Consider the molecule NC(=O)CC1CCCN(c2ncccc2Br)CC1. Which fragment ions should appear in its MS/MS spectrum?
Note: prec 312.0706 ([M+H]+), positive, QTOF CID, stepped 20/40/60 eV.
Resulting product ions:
	mz: 77.0396 | ab: 4
	mz: 79.0551 | ab: 8
	mz: 81.0709 | ab: 8
	mz: 94.0531 | ab: 3
	mz: 95.0861 | ab: 8
	mz: 98.0970 | ab: 4
	mz: 105.0703 | ab: 4
	mz: 122.0970 | ab: 6
	mz: 123.0811 | ab: 6
	mz: 140.1078 | ab: 4
	mz: 155.9451 | ab: 12
	mz: 172.9714 | ab: 22
	mz: 184.9715 | ab: 29
	mz: 198.9870 | ab: 4
	mz: 210.9871 | ab: 5
	mz: 251.0185 | ab: 22
	mz: 253.0340 | ab: 5
	mz: 277.0344 | ab: 6
	mz: 295.0449 | ab: 39
	mz: 312.0711 | ab: 100
CCS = 156.1
